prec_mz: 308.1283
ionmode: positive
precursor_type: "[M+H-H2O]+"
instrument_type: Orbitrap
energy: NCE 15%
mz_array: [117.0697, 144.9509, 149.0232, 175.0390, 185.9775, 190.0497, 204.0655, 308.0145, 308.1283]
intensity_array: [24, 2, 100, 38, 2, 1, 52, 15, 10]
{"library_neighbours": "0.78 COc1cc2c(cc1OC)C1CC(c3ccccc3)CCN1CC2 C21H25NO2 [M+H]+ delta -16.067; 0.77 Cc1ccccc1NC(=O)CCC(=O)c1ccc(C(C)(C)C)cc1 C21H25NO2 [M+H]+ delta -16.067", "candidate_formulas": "C10H21FN5O4P (+0.2 ppm), C19H19NO4 (+0.6 ppm), C14H20ClN5O2 (+3.2 ppm), C14H28ClNOS2 (+4.6 ppm); 20 CHNOPSFCl formulas within 5 ppm", "formula": "C19H19NO4", "fragments": "204.0655 C11H10NO3+; 175.0390 C10H7O3+; 117.0697 C9H9+"}
